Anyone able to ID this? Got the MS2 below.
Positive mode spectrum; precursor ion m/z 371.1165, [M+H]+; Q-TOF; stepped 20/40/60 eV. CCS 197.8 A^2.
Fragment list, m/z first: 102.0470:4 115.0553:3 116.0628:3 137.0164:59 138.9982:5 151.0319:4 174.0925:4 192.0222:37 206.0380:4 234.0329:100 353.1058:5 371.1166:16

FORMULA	C20H19ClN2O3
SMILES	COCc1ccc(NC(=O)CCc2ncc(-c3ccccc3Cl)o2)cc1
